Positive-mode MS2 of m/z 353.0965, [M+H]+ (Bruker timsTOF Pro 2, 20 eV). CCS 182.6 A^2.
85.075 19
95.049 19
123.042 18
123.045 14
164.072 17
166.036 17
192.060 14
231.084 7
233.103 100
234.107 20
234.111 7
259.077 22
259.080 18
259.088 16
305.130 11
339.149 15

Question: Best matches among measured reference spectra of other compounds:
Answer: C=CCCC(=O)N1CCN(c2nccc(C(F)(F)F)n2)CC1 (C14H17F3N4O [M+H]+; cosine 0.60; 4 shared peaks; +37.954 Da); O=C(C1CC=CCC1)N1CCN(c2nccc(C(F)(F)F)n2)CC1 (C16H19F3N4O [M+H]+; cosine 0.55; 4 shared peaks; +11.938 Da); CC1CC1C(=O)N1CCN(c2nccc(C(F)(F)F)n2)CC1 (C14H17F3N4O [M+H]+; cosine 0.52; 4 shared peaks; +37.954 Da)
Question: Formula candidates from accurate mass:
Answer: C16H17FN2O4S (-0.2 ppm), C27H12O (+1.2 ppm), C17H13FN6S (-4.0 ppm), C18H18ClFO4 (+4.1 ppm), C14H14F2N6OS (-7.3 ppm); 120 CHNOPSFCl formulas within 10 ppm
Question: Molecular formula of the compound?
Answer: C16H17FN2O4S
Question: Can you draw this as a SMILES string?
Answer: N#Cc1cc(F)ccc1CS(=O)(=O)N1CC2CCCC2C1C(=O)O
